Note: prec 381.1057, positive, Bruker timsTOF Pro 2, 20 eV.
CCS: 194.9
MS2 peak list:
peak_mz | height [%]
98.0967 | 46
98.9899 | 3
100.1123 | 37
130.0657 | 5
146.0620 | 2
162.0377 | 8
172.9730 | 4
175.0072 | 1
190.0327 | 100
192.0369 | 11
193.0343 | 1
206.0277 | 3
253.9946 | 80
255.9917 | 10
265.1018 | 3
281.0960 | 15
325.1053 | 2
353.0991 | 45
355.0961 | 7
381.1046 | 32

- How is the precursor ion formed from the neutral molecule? [M+H]+
- State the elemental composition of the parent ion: C16H21N4O3S2+
- Fragment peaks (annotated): 281.0960 C13H17N2O3S+, 265.1018 C13H17N2O2S+, 206.0277 C10H8NO2S+, 190.0327 C10H8NOS+, 162.0377 C9H8NS+, 100.1123 C6H14N+, 98.0967 C6H12N+
- Assignment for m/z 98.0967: C6H12N+
- MolecularFormula: C16H20N4O3S2
- RDBE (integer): 9
- Output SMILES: Cc1nnsc1C(=O)Nc1ccc(S(=O)(=O)N2CCC(C)CC2)cc1
